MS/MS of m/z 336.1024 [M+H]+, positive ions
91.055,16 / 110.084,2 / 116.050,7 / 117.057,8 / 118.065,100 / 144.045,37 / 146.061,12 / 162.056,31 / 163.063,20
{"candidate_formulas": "C8H23ClN5O3PS (+1.0 ppm), C15H17N3O4S (+3.4 ppm), C10H24Cl2N3O3P (+5.6 ppm), C17H18ClNO4 (+8.0 ppm), C20H17NO2S (-8.6 ppm); 79 CHNOPSFCl formulas within 10 ppm", "formula": "C15H17N3O4S", "diagnostic_ions": "91.055 = benzyl/tropylium", "smiles": "C1CN(S(=O)(=O)c2c[nH]c(C(C)C)n2)c2ccc(C(=O)O)cc21", "name": "1-{[2-(propan-2-yl)-1H-imidazol-4-yl]sulfonyl}-2,3-dihydro-1H-indole-5-carboxylic acid", "instrument": "Bruker timsTOF Pro 2", "collision_energy": "60 eV", "ccs": "177.1"}
